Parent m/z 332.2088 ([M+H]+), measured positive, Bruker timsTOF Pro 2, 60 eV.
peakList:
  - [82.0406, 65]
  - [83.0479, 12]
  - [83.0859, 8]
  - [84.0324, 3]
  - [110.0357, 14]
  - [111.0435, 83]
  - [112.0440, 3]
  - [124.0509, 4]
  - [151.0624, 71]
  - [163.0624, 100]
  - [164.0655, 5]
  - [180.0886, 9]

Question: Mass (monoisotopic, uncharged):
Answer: 331.2008
Question: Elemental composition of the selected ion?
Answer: C17H26N5O2+
Question: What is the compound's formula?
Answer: C17H25N5O2
Question: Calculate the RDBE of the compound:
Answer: 8
Question: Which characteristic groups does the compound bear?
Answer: amide
Question: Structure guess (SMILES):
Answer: CC(C)C1CCC(C(=O)NCCc2nnc3c(=O)[nH]ccn23)CC1
Question: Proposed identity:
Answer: (1r,4r)-N-(2-{8-oxo-7H,8H-[1,2,4]triazolo[4,3-a]pyrazin-3-yl}ethyl)-4-(propan-2-yl)cyclohexane-1-carboxamide
